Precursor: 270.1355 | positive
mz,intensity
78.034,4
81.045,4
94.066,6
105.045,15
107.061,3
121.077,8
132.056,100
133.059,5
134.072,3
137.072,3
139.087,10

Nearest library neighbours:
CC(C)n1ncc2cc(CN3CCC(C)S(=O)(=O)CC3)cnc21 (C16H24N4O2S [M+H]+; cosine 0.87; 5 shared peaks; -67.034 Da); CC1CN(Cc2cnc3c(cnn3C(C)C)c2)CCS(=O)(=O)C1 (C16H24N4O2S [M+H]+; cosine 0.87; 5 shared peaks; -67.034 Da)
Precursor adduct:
[M+H]+
Which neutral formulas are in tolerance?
C14H15N5O (+2.1 ppm), C9H15F4N5 (+6.9 ppm), C11H21F2NO2S (+7.9 ppm); 15 CHNOPSFCl formulas within 10 ppm
Formula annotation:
C14H15N5O
Assign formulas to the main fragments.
139.087 C7H11N2O+, 137.072 C7H9N2O+, 134.072 C7H8N3+, 132.056 C7H6N3+, 121.077 C7H9N2+, 105.045 C6H5N2+, 81.045 C4H5N2+, 78.034 C5H4N+
Proposed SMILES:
N#Cc1ccncc1NCC1CCOC1c1cn[nH]c1
Identified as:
3-({[(2S,3R)-2-(1H-pyrazol-4-yl)oxolan-3-yl]methyl}amino)pyridine-4-carbonitrile
Which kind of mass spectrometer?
Bruker timsTOF Pro 2
Collision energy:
40 eV
Collision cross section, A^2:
165.6
